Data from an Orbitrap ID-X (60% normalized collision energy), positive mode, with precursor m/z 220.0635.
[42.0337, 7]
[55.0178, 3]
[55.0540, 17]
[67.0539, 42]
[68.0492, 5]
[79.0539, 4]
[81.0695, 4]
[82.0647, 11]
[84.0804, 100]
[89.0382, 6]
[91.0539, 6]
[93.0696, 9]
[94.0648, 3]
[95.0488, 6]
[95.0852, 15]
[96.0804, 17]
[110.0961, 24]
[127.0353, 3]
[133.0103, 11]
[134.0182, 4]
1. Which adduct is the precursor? [M+H]+
2. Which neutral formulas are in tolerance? C11H10ClN3 (-0.5 ppm), C8H13NO4S (-1.4 ppm), C6H7F2N5O2 (-2.5 ppm), C7H11FN3O2P (-4.9 ppm); 7 CHNOPSFCl formulas within 5 ppm
3. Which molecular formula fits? C8H13NO4S
4. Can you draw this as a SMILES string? CC12CCCN1S(=O)(=O)C(C(=O)O)C2
